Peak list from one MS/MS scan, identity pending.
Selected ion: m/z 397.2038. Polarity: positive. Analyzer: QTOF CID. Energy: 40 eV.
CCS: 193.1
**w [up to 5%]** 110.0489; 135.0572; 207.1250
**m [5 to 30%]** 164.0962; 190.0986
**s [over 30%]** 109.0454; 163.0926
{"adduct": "[M+H]+", "diagnostic_ions": "109.0454 = fluorobenzyl", "formula": "C22H25FN4O2", "groups": "amide, aniline nitrogen, benzene ring, pyridine, piperazine, aryl fluoride", "smiles": "NC(=O)c1cccnc1N1CCN(C(=O)C2(c3ccc(F)cc3)CCCC2)CC1", "name": "2-{4-[1-(4-fluorophenyl)cyclopentanecarbonyl]piperazin-1-yl}pyridine-3-carboxamide"}
